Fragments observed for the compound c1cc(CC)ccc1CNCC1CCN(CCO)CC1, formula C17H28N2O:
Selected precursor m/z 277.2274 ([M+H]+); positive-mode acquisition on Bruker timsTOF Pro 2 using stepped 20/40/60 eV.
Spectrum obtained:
m/z 91.0546 (I 13) [C7H7+]
m/z 98.0967 (I 6) [C6H12N+]
m/z 103.0543 (I 3) [C8H7+]
m/z 104.0620 (I 5) [C8H8+]
m/z 117.0702 (I 4) [C9H9+]
m/z 119.0861 (I 23) [C9H11+]
m/z 142.1233 (I 100) [C8H16NO+]
m/z 277.2273 (I 7) [C17H29N2O+]
CCS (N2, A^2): 165.9
